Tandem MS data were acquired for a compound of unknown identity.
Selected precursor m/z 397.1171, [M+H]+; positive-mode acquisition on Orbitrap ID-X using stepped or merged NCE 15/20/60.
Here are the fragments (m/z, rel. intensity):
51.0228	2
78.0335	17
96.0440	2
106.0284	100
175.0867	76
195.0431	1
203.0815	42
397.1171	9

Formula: C19H17ClN6O2
Smiles: O=C(Nc1ccn(-c2ncccc2Cl)n1)C1CCCN1C(=O)c1ccncc1
Name: N-[1-(3-chloropyridin-2-yl)-1H-pyrazol-3-yl]-1-(pyridine-4-carbonyl)pyrrolidine-2-carboxamide
